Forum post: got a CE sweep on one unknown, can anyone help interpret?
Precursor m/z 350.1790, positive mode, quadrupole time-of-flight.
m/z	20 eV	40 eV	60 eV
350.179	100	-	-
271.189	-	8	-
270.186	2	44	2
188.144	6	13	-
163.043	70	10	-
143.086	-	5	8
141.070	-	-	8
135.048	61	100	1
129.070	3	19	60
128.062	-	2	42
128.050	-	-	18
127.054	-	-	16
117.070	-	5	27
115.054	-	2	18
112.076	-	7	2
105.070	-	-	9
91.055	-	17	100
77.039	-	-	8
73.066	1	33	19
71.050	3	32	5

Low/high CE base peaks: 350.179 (C19H28NO3S+) / 91.055 (C7H7+).
Question: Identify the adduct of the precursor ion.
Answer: [M+H]+
Question: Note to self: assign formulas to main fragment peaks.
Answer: 270.186 C18H24NO+, 188.144 C13H18N+, 163.043 C6H11O3S+, 135.048 C5H11O2S+, 129.070 C10H9+, 128.062 C10H8+, 128.050 C9H6N+, 127.054 C10H7+
Question: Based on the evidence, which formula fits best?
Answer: C19H27NO3S
Question: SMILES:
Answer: CC(C)(CS(C)(=O)=O)C(=O)N1CC(c2ccccc2)C2(CCC2)C1
